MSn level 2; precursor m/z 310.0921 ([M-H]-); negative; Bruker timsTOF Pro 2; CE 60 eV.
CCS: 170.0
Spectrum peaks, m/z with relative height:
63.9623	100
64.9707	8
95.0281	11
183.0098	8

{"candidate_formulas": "C9H17F4NO6 (+0.6 ppm), C15H18FNO3S (+0.8 ppm), C13H20F3NS2 (+1.4 ppm), C15H13N5O3 (-7.9 ppm); 42 CHNOPSFCl formulas within 10 ppm", "formula": "C15H18FNO3S", "groups": "amide; sulfone; benzene ring; aryl fluoride", "smiles": "O=C(NCC1CCS(=O)(=O)C1)C1(c2ccc(F)cc2)CC1", "name": "N-[(1,1-dioxo-1lambda6-thiolan-3-yl)methyl]-1-(4-fluorophenyl)cyclopropane-1-carboxamide"}
